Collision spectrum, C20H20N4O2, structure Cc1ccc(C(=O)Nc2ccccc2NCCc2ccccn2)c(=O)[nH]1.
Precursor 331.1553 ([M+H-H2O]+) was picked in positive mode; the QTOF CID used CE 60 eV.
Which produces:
mass/charge | Height
77.039 | 0.04
78.034 | 0.56
79.054 | 0.03
80.051 | 0.03
106.065 | 1.00
208.090 | 0.03
226.098 | 0.06
Ion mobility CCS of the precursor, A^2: 175.6
